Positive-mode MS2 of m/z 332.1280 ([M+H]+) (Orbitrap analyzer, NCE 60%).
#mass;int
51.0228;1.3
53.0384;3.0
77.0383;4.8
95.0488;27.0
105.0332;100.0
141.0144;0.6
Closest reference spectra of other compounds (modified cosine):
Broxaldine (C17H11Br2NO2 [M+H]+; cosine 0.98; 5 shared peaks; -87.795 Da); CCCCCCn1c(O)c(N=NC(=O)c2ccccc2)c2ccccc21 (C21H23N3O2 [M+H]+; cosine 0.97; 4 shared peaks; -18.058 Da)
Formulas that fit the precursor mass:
C21H17NO3 (-0.4 ppm), C11H15F2N7O3 (+0.8 ppm), C11H23F2N3O2S2 (+2.3 ppm), C15H18N5O2P (+2.8 ppm), C9H20F2N5O4P (-4.1 ppm); 32 CHNOPSFCl formulas within 5 ppm
Deduce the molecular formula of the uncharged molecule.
C21H17NO3
What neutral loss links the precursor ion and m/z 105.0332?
C14H13NO2
Hallmark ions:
105.0332 = benzoyl, 77.0383 = phenyl
Compound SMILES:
Cc1ccc(NC(=O)c2ccccc2)cc1OC(=O)c1ccccc1
